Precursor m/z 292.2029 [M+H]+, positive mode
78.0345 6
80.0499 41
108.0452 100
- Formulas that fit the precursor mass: C9H25N9S (+0.9 ppm), C15H30ClNO2 (-3.0 ppm), C16H25N3O2 (+3.3 ppm), C11H26ClN7 (+6.2 ppm), C9H22FN9O (+8.5 ppm); 9 CHNOPSFCl formulas within 10 ppm
- Provide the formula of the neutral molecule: C16H25N3O2
- Peak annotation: 108.0452 C6H6NO+; 80.0499 C5H6N+; 78.0345 C5H4N+
- So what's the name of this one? 3-amino-2-cycloheptyl-N-[(2-oxo-1,2-dihydropyridin-3-yl)methyl]propanamide
- Resolved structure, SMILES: NCC(C(=O)NCc1ccc[nH]c1=O)C1CCCCCC1
- Instrument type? Bruker timsTOF Pro 2
- CE: 60 eV
